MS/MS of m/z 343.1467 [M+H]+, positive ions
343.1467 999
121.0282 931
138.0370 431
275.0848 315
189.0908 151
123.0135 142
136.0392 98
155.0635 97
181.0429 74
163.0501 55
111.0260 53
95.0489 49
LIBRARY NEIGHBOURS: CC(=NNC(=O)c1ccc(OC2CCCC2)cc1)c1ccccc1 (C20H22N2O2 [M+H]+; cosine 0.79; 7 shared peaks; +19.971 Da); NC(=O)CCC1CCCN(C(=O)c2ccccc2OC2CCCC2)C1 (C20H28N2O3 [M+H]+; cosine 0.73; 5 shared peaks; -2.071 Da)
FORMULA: C19H22N2O2S
GROUPS: amide; benzene ring; thiophene
SMILES: CCc1ccc(C=NNC(=O)c2ccc(OC3CCCC3)cc2)s1
INSTRUMENT: Orbitrap ID-X
COLLISION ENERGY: stepped or merged NCE 20/30/60
